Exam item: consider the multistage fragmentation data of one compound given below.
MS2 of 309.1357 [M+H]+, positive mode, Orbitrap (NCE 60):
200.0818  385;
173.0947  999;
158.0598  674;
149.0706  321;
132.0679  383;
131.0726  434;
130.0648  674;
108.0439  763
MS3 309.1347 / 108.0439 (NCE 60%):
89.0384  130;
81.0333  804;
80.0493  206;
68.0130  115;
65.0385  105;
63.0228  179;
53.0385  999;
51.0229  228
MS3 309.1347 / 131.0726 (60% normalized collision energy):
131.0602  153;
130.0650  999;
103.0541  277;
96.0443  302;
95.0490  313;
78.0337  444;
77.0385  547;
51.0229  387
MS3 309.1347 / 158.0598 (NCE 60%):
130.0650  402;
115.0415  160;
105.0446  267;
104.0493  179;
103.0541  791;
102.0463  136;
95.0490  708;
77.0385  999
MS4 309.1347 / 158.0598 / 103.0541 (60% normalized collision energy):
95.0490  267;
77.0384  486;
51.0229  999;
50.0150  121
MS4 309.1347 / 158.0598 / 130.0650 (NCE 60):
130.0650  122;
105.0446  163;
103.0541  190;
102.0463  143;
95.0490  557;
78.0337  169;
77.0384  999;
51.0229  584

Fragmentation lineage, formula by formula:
C17H17N4O2+, minus C11H11N3O gives C6H6NO+
Question: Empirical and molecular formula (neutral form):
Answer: C17H16N4O2
Question: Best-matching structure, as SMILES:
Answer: Cc1cc(C)n(-c2ccc(C(=O)Nc3ccc(O)cc3)cn2)n1
Question: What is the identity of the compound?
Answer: 6-(3,5-DIMETHYL-1H-PYRAZOL-1-YL)-N-(4-HYDROXYPHENYL)PYRIDINE-3-CARBOXAMIDE
